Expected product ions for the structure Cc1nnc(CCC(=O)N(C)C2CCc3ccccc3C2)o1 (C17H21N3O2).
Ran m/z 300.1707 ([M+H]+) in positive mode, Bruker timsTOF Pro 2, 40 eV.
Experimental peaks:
Mass:
85.040 91.055 110.072 111.056 115.055 116.062 129.070 131.086 139.051 152.082
Relative intensity:
7 41 2 9 4 11 10 100 52 4
CCS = 175.6
